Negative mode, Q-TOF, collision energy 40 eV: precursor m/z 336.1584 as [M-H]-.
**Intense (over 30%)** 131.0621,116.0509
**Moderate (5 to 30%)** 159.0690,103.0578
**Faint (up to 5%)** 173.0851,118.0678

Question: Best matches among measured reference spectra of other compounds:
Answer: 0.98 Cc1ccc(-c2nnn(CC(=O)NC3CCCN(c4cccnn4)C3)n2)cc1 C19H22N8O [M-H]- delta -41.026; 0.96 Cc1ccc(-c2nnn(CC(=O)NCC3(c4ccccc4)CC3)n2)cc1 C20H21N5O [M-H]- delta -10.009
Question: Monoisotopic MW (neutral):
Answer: 337.1651
Question: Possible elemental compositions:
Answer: C11H24ClF4N5 (+0.1 ppm), C17H19N7O (+1.7 ppm), C15H29FNO2PS (+4.8 ppm); 39 CHNOPSFCl formulas within 10 ppm
Question: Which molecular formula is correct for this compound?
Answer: C17H19N7O
Question: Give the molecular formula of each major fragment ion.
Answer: 159.0690 C8H7N4-
Question: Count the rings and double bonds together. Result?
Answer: 12
Question: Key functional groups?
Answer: amide; benzene ring; imidazole
Question: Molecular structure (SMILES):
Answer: Cc1ccc(-c2nnn(CC(=O)NC3CCc4nccn4C3)n2)cc1
